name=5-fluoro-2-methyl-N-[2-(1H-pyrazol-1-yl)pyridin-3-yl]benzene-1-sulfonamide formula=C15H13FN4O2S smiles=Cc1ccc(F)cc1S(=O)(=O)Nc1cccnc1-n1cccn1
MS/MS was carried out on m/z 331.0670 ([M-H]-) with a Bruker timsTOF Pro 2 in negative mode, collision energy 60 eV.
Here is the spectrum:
159.070 2
159.066 8
157.052 86 C8H5N4-
154.997 32 C7H4FOS-
132.057 100
131.049 22
127.002 18 C6H4FS-
125.042 4
118.042 6
109.047 5 C7H6F-
CCS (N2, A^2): 168.5
